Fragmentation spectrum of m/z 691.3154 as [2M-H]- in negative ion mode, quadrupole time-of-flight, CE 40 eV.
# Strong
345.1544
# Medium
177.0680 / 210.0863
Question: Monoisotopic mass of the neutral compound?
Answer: 346.1617
Question: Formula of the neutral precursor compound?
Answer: C15H21F3N4O2
Question: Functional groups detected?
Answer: tertiary amine, urea, pyridine, piperazine, trifluoromethyl
Question: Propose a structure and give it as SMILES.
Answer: Cc1cc(C)c(CNC(=O)N2CCN(CC(F)(F)F)CC2)c(=O)[nH]1
